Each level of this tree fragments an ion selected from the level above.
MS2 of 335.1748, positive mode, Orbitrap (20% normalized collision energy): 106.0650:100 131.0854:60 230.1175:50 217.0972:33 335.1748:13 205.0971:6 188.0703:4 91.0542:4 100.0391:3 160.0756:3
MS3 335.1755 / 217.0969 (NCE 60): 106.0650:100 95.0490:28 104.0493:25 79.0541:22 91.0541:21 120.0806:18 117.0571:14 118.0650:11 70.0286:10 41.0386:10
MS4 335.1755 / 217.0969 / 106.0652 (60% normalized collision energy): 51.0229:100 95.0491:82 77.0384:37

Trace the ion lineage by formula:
C21H23N2O2+, minus C9H10 gives C12H13N2O2+, minus C5H5NO2 gives C7H8N+
adduct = [M+H]+
formula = C21H22N2O2
smiles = O=C(NCC1CC1c1ccccc1)C1CC(=O)N(c2ccccc2)C1
